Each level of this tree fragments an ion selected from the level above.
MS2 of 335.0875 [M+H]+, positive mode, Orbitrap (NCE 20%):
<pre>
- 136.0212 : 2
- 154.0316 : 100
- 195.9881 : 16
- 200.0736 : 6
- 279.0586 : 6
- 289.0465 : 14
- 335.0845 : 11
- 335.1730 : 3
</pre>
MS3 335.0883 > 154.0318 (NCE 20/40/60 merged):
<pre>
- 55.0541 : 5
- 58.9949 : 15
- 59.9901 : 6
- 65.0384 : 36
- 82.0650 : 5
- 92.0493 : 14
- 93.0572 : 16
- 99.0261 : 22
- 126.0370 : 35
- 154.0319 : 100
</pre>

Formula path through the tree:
C16H19N2O2S2+ -(C9H11NOS)-> C7H8NOS+
Formula: C16H18N2O2S2. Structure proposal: CCOC(=O)c1c(NC(=S)Nc2ccccc2)sc(C)c1C.
